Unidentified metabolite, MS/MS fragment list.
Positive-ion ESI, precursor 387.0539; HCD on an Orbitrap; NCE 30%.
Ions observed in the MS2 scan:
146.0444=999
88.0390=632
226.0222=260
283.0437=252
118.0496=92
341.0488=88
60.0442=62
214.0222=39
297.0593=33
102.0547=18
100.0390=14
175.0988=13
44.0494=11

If [M+H]+ is correct, the neutral compound is 387.0539 - 1.0073 = 386.0466 Da.
Elemental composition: C15H19BrN2O5, -2.9 ppm, RDBE 7.
Top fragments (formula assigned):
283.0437 C12H16BrN2O+, loss of C3H4O4
226.0222 C10H13BrN+, loss of C5H7NO5
146.0444 C5H8NO4+, loss of C10H12BrNO
118.0496 C4H8NO3+, loss of C11H12BrNO2
88.0390 C3H6NO2+, loss of C12H14BrNO3
Each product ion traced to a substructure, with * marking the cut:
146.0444 *CN(CC(=O)O)CC(=O)O
Compound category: Amino acids, peptides, and analogues
On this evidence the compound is Mebrofenin (C15H19BrN2O5), SMILES C(C(=O)O)N(CC(=O)O)CC(=O)Nc1c(C)cc(C)c(Br)c1C.
